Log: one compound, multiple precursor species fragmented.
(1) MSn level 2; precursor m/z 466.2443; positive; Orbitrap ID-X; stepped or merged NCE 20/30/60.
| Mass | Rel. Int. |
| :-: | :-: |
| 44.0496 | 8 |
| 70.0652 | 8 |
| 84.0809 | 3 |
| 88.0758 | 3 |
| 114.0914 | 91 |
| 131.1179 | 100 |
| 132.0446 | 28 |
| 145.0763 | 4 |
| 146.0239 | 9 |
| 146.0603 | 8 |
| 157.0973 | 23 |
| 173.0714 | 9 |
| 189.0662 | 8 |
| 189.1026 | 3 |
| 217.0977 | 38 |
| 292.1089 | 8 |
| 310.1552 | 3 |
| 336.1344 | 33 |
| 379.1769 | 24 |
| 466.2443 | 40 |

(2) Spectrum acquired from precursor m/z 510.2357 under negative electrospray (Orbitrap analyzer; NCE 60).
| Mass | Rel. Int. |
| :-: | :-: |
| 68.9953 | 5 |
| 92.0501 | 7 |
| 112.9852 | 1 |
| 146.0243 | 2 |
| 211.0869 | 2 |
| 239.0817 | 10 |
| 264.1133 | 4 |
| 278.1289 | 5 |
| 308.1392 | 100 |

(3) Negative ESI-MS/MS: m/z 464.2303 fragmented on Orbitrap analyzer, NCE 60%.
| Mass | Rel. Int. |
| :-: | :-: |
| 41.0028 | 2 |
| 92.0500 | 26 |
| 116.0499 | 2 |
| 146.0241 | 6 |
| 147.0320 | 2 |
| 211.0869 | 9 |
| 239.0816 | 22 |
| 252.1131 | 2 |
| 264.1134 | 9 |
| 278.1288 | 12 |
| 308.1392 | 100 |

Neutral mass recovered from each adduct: 465.2370 from 466.2443 as [M+H]+; 465.2375 from 510.2357 as [M+HCOO]-; 465.2376 from 464.2303 as [M-H]-.
Formula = C25H31N5O4
Fragments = from the [M-H]- precursor, 308.1392 C18H18N3O2-; 278.1288 C17H16N3O-; 264.1134 C16H14N3O-; 239.0816 C14H11N2O2-; 92.0500 C6H6N-
Smiles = O=C(NCCN1CCOCC1)Nc1ccc(C(=O)C=Cc2cccc(N3CCOCC3)n2)cc1
